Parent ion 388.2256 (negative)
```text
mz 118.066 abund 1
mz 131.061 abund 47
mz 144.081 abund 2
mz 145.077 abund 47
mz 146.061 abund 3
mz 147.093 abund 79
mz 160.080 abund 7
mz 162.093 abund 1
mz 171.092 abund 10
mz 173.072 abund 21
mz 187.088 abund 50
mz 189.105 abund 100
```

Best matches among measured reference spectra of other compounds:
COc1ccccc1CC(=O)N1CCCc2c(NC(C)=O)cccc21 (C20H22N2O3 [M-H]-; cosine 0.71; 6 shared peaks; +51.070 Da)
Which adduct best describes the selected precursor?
[M+HCOO]-
Which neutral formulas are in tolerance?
C20H29N3O2 (+4.1 ppm), C17H33ClF3N (+5.9 ppm), C13H26FN9O (+8.6 ppm); 20 CHNOPSFCl formulas within 10 ppm
Q: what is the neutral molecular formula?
C20H29N3O2
Which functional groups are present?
amide; urea; benzene ring; long alkyl chain
Structure, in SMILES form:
CC(=O)Nc1cccc2c1CCN(C(=O)NC1CCCCCCC1)C2
Instrument:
Bruker timsTOF Pro 2
Energy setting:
60 eV
CCS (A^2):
196.5
